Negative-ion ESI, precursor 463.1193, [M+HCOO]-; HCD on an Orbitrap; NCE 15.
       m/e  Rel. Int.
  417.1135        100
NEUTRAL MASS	418.1208
FORMULA	C20H20ClFN4O3
SMILES	COc1ccc(F)c2[nH]c(C(=O)NC3CCN(C(=O)c4cc(Cl)c[nH]4)CC3)cc12
NAME	N-[1-(4-chloro-1H-pyrrole-2-carbonyl)piperidin-4-yl]-7-fluoro-4-methoxy-1H-indole-2-carboxamide
